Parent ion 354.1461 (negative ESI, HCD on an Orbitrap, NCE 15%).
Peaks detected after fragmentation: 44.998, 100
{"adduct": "[M+HCOO]-", "formula": "C18H19N3O2", "smiles": "N1(c2cc(-c3ccc(C)cc3)oc(=O)c2C#N)CCN(C)CC1"}
